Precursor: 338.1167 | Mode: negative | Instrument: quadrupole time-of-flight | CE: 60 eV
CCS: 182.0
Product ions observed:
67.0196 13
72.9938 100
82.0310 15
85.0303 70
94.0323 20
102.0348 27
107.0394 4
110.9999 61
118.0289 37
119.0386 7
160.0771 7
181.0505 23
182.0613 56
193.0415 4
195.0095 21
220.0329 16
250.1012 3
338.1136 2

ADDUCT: [M-H]-
FORMULA: C17H22ClNO4
SMILES: CCC(C)C(NC(=O)C1CCC(C(=O)O)O1)c1ccc(Cl)cc1
